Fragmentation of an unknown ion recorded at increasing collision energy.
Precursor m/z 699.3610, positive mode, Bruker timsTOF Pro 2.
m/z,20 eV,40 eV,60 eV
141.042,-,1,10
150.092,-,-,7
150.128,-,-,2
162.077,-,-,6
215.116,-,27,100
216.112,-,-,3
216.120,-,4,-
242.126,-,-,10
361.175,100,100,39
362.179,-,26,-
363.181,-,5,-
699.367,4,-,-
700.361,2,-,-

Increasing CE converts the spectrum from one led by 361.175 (C18H22N6NaO+) to one led by 215.116 (C11H16N2NaO+).
- How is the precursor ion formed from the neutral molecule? [2M+Na]+
- Based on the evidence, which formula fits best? C18H22N6O
- SMILES: CC(NC(=O)N1CC2CC=CCC2C1)c1nnnn1-c1ccccc1
